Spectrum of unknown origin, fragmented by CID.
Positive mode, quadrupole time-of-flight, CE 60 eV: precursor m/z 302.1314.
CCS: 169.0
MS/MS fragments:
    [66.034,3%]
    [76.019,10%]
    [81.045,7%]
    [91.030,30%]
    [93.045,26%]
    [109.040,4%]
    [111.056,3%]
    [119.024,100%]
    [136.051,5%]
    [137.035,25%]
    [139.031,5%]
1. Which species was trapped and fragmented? [M+H]+
2. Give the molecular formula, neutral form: C13H17F2N3O3
3. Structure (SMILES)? C1(NC(=O)Nc2ccc(OC(F)F)nc2)CCOC1CC
